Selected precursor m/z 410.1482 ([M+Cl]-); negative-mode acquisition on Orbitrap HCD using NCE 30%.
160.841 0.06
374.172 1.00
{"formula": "C19H25N3O5", "fragments": "374.172 C19H24N3O5-", "smiles": "COc1cccc(C(=O)NCC(=O)NC2CCC(=O)NC2C2CCCO2)c1"}
